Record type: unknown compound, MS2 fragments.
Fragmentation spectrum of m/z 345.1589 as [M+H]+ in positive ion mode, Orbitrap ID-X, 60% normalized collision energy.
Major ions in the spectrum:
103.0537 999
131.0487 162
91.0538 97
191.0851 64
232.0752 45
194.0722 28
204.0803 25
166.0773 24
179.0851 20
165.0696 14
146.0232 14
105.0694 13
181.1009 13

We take [M+H]+, so the intact neutral weighs 345.1589 - 1.0073 = 344.1516 Da.
Q: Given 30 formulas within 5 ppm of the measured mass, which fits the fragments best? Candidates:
C12H18F2N8O2 -1.3 ppm, 100%
C15H17FN8O +2.0 ppm, 99%
C22H20N2O2 -2.5 ppm, 100%
C13H22FN6O2P -2.8 ppm, 100%
C14H22ClFN6O -3.3 ppm, 95%
Fragment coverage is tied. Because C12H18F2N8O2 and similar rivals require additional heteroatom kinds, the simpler C22H20N2O2 is chosen (-2.5 ppm; RDBE 14).
Annotated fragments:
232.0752 C16H10NO+, loss of C6H11NO
191.0851 C15H11+, loss of C7H10N2O2
131.0487 C9H7O+, loss of C13H14N2O
103.0537 C8H7+, loss of C14H14N2O2
91.0538 C7H7+, loss of C15H14N2O2; benzyl/tropylium
Cleavage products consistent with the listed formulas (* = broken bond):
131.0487 *CCc1ccccc1C(*)=O
103.0537 *CCc1ccccc1
91.0538 *Cc1ccccc1
So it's c1ccccc1CCc1ccccc1C(=O)Nc1ccccc1C(N)=O, which fits C22H20N2O2.
